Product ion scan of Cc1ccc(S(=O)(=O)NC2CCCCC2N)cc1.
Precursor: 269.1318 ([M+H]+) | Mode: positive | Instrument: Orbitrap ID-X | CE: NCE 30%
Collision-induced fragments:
Peak m/z  RA  label
56.049  11  C3H6N+
81.069  62  C6H9+
98.096  100  C6H12N+
119.060  13
155.016  66  C7H7O2S+
172.042  28  C7H10NO2S+
252.105  35  C13H18NO2S+
269.132  15  C13H21N2O2S+
